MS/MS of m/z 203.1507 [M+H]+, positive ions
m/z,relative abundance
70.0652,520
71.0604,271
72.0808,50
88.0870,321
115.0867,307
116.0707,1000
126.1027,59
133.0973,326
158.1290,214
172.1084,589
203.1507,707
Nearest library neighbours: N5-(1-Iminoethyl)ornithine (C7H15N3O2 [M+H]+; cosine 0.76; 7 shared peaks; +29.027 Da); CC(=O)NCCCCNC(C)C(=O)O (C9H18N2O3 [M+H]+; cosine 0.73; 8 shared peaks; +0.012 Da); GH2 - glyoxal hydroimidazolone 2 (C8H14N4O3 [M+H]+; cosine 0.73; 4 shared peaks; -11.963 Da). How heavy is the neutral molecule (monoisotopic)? 202.1430. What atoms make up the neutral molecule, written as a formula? C8H18N4O2. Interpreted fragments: 172.1084 C7H14N3O2+, 133.0973 C5H13N2O2+, 116.0707 C5H10NO2+, 88.0870 C3H10N3+, 70.0652 C4H8N+. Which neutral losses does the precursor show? CH5N (methylamine) to 172.1084. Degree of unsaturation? 2. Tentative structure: CN=C(NC)NCCCC(N)C(=O)O. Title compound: Symmetric dimethylarginine. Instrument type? Orbitrap ID-X. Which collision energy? NCE 20.
